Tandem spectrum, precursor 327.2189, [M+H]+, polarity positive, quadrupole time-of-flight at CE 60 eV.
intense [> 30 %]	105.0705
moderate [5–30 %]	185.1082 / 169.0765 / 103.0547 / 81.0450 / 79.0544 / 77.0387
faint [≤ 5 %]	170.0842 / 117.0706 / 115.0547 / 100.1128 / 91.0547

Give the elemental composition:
C19H26N4O
Which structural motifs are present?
urea, benzene ring, imidazole
Resolved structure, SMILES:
O=C(NCc1nccn1CCc1ccccc1)N1CCCCCC1
